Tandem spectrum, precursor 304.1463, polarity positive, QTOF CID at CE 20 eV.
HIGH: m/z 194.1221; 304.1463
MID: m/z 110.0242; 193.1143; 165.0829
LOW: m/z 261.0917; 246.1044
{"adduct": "[M+H]+", "formula": "C16H18FN3O2", "fragments": "194.1221 C11H15FN2+, 193.1143 C11H14FN2+, 110.0242 C5H4NO2+", "name": "6-fluoro-4-(5-methyl-1,3-oxazole-4-carbonyl)-1-propyl-1,2,3,4-tetrahydroquinoxaline", "smiles": "CCCN1CCN(C(=O)c2ncoc2C)c2cc(F)ccc21"}
